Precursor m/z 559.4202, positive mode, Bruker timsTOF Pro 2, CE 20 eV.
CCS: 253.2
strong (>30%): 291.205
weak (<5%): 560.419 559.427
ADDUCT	[2M+Na]+
NEUTRAL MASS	268.2151
FORMULA	C15H28N2O2
FRAGMENTS	291.205 C15H28N2NaO2+
